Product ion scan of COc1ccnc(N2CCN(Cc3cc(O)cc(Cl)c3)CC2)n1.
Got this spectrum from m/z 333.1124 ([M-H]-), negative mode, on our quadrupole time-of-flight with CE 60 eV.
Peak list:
{"peakList": {"95.026": [161, "C4H3N2O-"], "105.070": 69, "110.036": [388, "C4H4N3O-"], "122.036": [250, "C5H4N3O-"], "124.052": [68, "C5H6N3O-"], "132.045": [89, "C8H6NO-"], "134.036": [745, "C6H4N3O-"], "136.052": [473, "C6H6N3O-"], "140.003": 999, "148.039": 144, "150.066": [80, "C7H8N3O-"], "151.991": [100, "C7H3ClNO-"]}}
CCS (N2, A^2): 189.6
